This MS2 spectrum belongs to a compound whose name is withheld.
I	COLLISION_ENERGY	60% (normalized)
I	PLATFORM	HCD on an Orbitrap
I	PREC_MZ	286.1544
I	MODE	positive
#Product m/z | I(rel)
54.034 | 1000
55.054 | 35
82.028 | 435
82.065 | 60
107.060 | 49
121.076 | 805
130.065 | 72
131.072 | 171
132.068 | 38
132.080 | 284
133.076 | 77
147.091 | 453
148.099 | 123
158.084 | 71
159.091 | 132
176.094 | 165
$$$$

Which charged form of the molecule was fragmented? [M+H]+. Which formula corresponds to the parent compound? C16H19N3O2. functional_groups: lactam; aniline nitrogen; benzene ring. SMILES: c1cc(NCc2conc2CC)cc2c1NC(=O)CCC2.
